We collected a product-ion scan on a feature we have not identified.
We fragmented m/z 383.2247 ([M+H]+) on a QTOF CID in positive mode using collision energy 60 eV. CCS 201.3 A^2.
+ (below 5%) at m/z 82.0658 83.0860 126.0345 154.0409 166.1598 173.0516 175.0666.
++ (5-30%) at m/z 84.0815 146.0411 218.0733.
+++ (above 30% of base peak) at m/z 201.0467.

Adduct [M+H]+ -> M = 383.2247 - 1.0073 = 382.2174 Da
Q: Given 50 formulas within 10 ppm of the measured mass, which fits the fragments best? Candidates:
C24H31ClN2 -0.4 ppm, 90%
C16H35ClN4O2S +1.3 ppm, 97%
C22H27FN4O +1.4 ppm, 100%
C15H35N4O3PS +1.8 ppm, 97%
C25H26N4 +4.4 ppm, 90%
Formula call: C22H27FN4O | +1.4 ppm | RDBE 11
Peak-by-peak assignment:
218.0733 C11H9FN3O+, loss of C11H19N
201.0467 C11H6FN2O+, loss of C11H22N2
146.0411 C9H5FN+, loss of C13H23N3O
84.0815 C5H10N+, loss of C17H18FN3O; tetrahydropyridinium (piperidine type)
83.0860 C6H11+, loss of C16H17FN4O
Thus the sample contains N-(1-cyclohexylpiperidin-4-yl)-2-fluoro-4-(pyrimidin-5-yl)benzamide (C22H27FN4O), drawn as O=C(NC1CCN(C2CCCCC2)CC1)c1ccc(-c2cncnc2)cc1F.
